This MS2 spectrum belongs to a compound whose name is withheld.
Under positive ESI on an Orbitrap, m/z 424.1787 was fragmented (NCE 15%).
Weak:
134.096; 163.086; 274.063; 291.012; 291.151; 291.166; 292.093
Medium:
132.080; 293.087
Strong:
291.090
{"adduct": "[M+H]+", "formula": "C24H26ClN3O2", "groups": "amide; tertiary amine; benzene ring; aryl chloride", "smiles": "c1cc(Cl)ccc1OCC(=O)NCC(c1cccn1C)N1CCc2ccccc2C1"}
